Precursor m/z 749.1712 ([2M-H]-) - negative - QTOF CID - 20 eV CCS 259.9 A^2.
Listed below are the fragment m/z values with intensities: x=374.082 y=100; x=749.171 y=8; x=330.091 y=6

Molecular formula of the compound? C17H17N3O5S. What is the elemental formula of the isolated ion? C34H33N6O10S2-.
